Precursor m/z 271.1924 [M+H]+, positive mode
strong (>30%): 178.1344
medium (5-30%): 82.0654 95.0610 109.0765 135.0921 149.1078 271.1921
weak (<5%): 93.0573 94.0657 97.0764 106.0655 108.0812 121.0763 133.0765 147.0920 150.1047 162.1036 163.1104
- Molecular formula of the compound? C16H22N4
- Assigned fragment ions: 178.1344 C10H16N3+; 135.0921 C8H11N2+; 95.0610 C5H7N2+
- Proposed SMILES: Cc1cc(C2CCCN(CCc3ccccn3)C2)n[nH]1
- Which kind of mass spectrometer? Bruker timsTOF Pro 2
- Collision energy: 20/40/60 eV combined
- CCS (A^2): 160.7
